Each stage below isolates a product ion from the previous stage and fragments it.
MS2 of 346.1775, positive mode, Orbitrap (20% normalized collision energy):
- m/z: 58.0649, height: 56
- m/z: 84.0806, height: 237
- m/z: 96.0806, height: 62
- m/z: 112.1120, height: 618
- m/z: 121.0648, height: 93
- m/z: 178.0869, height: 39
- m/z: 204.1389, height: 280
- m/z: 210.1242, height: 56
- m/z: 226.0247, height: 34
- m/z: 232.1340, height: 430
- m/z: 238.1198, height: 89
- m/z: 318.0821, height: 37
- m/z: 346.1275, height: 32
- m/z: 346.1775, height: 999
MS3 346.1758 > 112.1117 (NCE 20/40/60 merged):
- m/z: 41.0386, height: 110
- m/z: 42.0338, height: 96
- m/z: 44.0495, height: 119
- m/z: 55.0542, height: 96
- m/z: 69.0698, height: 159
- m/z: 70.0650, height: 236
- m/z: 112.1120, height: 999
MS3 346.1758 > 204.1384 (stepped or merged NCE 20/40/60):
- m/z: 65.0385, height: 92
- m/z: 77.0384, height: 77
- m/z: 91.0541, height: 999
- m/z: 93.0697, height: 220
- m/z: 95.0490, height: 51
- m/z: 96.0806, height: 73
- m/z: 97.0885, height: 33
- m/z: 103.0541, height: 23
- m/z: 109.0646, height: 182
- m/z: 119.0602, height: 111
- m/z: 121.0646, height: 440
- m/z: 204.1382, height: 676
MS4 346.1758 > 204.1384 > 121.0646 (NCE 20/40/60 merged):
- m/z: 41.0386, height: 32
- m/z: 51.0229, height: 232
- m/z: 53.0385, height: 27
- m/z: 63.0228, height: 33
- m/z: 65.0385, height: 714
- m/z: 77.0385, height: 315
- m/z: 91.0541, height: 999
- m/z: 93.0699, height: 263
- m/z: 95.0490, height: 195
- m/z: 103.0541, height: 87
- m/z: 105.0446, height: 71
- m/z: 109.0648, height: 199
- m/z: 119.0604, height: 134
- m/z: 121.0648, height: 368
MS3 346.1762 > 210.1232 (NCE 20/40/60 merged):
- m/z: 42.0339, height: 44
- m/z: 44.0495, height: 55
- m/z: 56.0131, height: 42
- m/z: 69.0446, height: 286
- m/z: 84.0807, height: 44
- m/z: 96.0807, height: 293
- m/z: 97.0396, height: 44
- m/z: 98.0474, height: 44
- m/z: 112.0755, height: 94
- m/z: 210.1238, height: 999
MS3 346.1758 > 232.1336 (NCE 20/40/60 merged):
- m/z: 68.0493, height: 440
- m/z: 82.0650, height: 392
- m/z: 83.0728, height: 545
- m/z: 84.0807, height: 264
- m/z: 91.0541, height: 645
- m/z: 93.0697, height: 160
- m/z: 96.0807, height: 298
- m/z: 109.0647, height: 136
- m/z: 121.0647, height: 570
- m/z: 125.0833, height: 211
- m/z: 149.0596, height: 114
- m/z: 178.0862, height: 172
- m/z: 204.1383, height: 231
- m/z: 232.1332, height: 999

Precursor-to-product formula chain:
C18H24N3O4+ -(C11H10N2O4)-> C7H14N+
C18H24N3O4+ -(C5H6N2O3)-> C13H18NO+ -(C5H9N)-> C8H9O+
C18H24N3O4+ -(C8H8O2)-> C10H16N3O2+
C18H24N3O4+ -(C4H6N2O2)-> C14H18NO2+
Adduct: [M+H]+
Formula: C18H23N3O4
Smiles: Cc1cccc(OCC(=O)N2CCCC(OCc3nc(C)no3)C2)c1
Name: 1-{3-[(3-METHYL-1,2,4-OXADIAZOL-5-YL)METHOXY]PIPERIDIN-1-YL}-2-(3-METHYLPHENOXY)ETHAN-1-ONE
